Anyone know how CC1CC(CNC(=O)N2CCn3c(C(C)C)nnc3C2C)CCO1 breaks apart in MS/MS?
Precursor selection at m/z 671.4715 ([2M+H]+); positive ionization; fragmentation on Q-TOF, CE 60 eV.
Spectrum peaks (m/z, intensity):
S, > 30 %:
336.2397
M, 5–30 %:
138.1026 / 181.1447
W, ≤ 5 %:
207.1250
